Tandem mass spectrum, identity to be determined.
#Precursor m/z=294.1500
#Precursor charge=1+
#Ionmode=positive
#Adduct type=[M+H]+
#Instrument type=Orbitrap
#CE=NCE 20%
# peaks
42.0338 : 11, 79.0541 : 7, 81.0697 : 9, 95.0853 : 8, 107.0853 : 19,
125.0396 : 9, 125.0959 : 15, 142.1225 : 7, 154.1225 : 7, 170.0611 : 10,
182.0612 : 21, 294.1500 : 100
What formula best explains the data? C16H20FNO3
What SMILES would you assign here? c1cc(F)cc(OCC(=O)N2CC(C3CCOCC3)C2)c1
